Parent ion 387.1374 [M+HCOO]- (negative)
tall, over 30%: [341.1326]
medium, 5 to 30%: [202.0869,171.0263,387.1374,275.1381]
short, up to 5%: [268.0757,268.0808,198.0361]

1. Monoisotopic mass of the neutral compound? 342.1391
2. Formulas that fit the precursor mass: C16H20F2N2O4 (+0.2 ppm), C12H25ClFN4O2P (+1.3 ppm), C12H22N8S2 (-4.9 ppm), C16H23ClF4O (+5.4 ppm), C12H16F2N8O2 (+8.1 ppm); 65 CHNOPSFCl formulas within 10 ppm
3. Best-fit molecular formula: C16H20F2N2O4
4. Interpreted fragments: 341.1326 C16H19F2N2O4-, 268.0808 C13H12F2NO3-, 202.0869 C12H12NO2-, 171.0263 C8H5F2O2-
5. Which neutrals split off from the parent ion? CH2O2 (formic acid from the adduct) to 341.1326
6. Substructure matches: amide; alcohol; tertiary amine; benzene ring; piperidine
7. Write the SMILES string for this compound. CNC(=O)CC1(O)CCCN(Cc2cccc3c2OC(F)(F)O3)C1
8. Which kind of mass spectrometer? Bruker timsTOF Pro 2
9. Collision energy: 20 eV
10. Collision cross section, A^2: 185.7
